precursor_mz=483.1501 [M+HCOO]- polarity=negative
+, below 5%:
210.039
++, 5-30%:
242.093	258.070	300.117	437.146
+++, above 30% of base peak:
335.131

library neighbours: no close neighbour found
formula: C23H23FN4O2S
precursor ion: C24H24FN4O4S-
fragments: 437.146 C23H22FN4O2S-, 300.117 C16H18N3OS-, 258.070 C13H12N3OS-
smiles: C(C)C(SC1=Nc2ccccc2C2=NC(C(C)C)C(=O)N12)C(=O)Nc1ccc(F)cc1
instrument: Orbitrap ID-X
collision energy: 15% (normalized)
